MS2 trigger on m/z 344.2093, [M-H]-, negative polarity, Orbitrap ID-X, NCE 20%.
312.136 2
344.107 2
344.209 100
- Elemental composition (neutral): C18H27N5O2
